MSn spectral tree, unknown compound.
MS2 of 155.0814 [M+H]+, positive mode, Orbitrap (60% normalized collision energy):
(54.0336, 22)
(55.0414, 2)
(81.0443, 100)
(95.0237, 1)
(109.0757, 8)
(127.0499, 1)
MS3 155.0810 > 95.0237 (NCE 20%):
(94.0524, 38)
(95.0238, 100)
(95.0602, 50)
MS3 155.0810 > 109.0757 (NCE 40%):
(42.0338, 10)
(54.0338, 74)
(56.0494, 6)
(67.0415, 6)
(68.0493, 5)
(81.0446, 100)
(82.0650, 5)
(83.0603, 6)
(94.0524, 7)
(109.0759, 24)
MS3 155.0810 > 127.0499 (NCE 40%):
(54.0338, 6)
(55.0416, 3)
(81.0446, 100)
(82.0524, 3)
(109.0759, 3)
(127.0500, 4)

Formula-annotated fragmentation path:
C7H11N2O2+ -(C3H8O)-> C4H3N2O+
C7H11N2O2+ -(CH2O2)-> C6H9N2+
C7H11N2O2+ -(C2H4)-> C5H7N2O2+
- Candidate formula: C7H10N2O2
- SMILES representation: CCn1cc(CC(=O)O)cn1
- Give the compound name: 2-(1-ethyl-1H-pyrazol-4-yl)acetic acid
